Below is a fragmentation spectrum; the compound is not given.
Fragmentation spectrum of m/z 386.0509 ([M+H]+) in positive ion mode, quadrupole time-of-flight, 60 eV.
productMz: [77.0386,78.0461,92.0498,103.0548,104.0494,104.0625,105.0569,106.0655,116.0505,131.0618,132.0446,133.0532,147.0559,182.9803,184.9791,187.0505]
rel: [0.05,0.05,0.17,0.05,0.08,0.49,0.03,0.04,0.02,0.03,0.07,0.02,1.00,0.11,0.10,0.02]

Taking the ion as [M+H]+, the neutral mass is 386.0509 - 1.0073 = 385.0436 Da.
The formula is C18H16BrN3O2 (+2.7 ppm, RDBE 12).
Candidate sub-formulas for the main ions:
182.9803 C8H8Br+, loss of C10H9N3O2
147.0559 C8H7N2O+, loss of C10H10BrNO
104.0625 C8H8+, loss of C10H9BrN3O2
103.0548 C8H7+, loss of C10H10BrN3O2
77.0386 C6H5+, loss of C12H12BrN3O2; phenyl
What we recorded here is N-[1-(4-bromophenyl)ethyl]-2-(4-oxo-1,4-dihydrocinnolin-1-yl)acetamide, with formula C18H16BrN3O2 and SMILES CC(NC(=O)Cn1ncc(=O)c2ccccc21)c1ccc(Br)cc1.
